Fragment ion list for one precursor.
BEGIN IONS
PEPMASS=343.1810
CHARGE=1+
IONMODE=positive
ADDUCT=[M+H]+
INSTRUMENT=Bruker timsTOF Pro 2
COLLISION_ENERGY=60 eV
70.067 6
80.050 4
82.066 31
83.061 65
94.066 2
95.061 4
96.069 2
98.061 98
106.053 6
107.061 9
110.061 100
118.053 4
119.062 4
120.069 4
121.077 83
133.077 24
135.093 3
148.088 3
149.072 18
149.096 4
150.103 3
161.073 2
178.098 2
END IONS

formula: C15H26N4O3S
smiles: CN1C(=O)CC(CNS(=O)(=O)CC(C)(C)C)C1c1nccn1C
